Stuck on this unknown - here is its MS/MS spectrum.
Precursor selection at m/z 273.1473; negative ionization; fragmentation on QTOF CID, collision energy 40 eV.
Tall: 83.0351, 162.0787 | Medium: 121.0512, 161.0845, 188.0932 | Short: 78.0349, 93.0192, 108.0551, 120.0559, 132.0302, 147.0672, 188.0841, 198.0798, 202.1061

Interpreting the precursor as [M-H]- gives M = 273.1473 + 1.0073, i.e. 274.1546 Da.
The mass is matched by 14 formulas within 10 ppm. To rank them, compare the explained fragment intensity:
C13H18N6O +1.3 ppm, 99%
C11H23N4O2P -4.7 ppm, 93%
C12H23ClN4O -5.3 ppm, 87%
Note: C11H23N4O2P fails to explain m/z 188.0932, but C13H18N6O accounts for it as C9H10N5-.
C13H18N6O was retained as the molecular formula: +1.3 ppm, RDBE 8, best fragment agreement.
Assign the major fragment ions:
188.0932 C9H10N5-, loss of C4H7NO
162.0787 C7H8N5-, loss of C6H9NO
161.0845 C8H9N4-, loss of C5H8N2O
121.0512 C5H5N4-, loss of C8H12N2O
78.0349 C5H4N-, loss of C8H13N5O
Fragment-to-structure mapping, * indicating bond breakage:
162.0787 *Nc1cc(CC)nc2ncnn12
121.0512 *c1cc(*)n2ncnc2n1
So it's c1(NC2CCN(C)C(=O)C2)cc(CC)nc2ncnn12, which fits C13H18N6O.
